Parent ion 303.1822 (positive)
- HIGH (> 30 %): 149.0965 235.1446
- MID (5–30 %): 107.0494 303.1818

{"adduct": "[M+H]+", "neutral_mass": "302.1743", "candidate_formulas": "C13H23FN4O3 (-1.6 ppm), C16H22N4O2 (+2.1 ppm), C14H27N2O3P (-3.3 ppm), C15H26O6 (+6.6 ppm); 16 CHNOPSFCl formulas within 10 ppm", "formula": "C16H22N4O2", "fragments": "235.1446 C13H19N2O2+, 149.0965 C10H13O+, 107.0494 C7H7O+", "smiles": "CC(C)Oc1ccccc1CNC(=O)NCCn1ccnc1", "instrument": "Bruker timsTOF Pro 2", "collision_energy": "20 eV", "ccs": "165.0"}
